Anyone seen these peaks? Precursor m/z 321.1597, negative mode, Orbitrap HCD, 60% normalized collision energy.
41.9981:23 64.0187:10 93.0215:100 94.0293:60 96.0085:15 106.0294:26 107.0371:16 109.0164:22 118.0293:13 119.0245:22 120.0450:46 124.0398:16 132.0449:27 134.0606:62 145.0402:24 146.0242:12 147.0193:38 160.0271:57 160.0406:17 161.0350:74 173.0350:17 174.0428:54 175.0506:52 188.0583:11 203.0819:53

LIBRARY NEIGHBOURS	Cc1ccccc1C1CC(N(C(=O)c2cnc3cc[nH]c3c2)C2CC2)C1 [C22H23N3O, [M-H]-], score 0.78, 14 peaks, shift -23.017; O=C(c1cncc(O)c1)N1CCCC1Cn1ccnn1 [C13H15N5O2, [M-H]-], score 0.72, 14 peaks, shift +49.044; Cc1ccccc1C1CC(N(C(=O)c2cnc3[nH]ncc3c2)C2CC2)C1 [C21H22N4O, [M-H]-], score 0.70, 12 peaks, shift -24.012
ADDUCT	[M-H]-
CANDIDATE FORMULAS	C17H26ClF3 (-1.7 ppm), C12H23F5N2O2 (-3.1 ppm), C20H22N2O2 (-3.6 ppm); 15 CHNOPSFCl formulas within 5 ppm
FORMULA	C20H22N2O2
FRAGMENTS	161.0350 C8H5N2O2-, 134.0606 C8H8NO-, 93.0215 C5H3NO-
RDBE	11
SMILES	Cc1ccccc1C1CC(N(C(=O)c2cncc(O)c2)C2CC2)C1
